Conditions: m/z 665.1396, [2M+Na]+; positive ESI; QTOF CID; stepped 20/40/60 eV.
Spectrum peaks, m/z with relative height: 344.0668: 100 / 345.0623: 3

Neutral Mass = 321.0759
Formula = C12H14F3N3O2S
